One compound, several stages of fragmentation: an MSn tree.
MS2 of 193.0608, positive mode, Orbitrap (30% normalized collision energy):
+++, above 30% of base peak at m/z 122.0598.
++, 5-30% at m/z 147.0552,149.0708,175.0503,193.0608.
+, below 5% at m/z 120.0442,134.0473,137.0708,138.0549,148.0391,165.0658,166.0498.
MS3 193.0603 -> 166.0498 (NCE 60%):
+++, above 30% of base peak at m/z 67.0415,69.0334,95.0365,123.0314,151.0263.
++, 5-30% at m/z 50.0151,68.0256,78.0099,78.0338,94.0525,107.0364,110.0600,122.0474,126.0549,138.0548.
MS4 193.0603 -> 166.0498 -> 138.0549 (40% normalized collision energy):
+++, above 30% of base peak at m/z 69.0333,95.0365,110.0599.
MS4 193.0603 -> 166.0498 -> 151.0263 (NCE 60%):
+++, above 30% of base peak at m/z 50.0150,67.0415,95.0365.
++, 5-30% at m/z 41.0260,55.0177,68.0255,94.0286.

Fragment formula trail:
C9H9N2O3+ -(CHN)-> C8H8NO3+ -(CO)-> C7H8NO2+
C9H9N2O3+ -(CHN)-> C8H8NO3+ -(CH3)-> C7H5NO3+
adduct	[M+H]+
formula	C9H8N2O3
smiles	COc1ccc2c(C(=O)O)cnn2c1
